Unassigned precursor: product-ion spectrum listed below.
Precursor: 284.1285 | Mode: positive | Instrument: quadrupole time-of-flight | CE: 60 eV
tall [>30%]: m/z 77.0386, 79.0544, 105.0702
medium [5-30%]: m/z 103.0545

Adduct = [M+H]+
Formula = C17H17NO3
Smiles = Cc1cccc(COC(=O)c2cc3c([nH]c2=O)CCC3)c1
